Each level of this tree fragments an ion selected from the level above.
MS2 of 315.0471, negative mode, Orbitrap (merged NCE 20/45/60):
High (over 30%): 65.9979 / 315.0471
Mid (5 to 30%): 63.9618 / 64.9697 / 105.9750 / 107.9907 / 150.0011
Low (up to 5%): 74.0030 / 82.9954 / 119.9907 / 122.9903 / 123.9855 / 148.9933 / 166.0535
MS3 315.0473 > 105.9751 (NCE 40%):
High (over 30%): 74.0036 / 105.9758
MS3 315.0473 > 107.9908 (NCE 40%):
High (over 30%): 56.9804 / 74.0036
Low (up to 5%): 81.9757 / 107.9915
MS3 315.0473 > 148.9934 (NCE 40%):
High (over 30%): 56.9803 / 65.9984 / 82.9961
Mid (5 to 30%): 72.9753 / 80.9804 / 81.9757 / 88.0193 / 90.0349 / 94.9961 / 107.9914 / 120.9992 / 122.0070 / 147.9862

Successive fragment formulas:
C12H15N2O4S2- -(C5H12NO3S)-> C7H3NOS-
1. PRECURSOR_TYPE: [M-H]-
2. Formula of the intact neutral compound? C12H16N2O4S2
3. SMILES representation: CCOCCCNS(=O)(=O)c1cc(-c2ccno2)cs1
